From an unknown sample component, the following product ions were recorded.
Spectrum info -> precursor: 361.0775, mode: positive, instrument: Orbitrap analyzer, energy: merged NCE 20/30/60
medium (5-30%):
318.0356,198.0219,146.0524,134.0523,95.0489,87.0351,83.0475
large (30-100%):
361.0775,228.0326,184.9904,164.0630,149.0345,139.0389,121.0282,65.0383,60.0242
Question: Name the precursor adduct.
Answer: [M+H]+
Question: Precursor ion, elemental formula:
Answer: C13H15F2N4O4S+
Question: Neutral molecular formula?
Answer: C13H14F2N4O4S
Question: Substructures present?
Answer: carboxylic acid; sulfonamide; benzene ring
Question: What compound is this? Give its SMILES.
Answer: C(=O)(O)c1ccc(S(=O)(=O)N(C)Cc2ncnn2CC(F)F)cc1
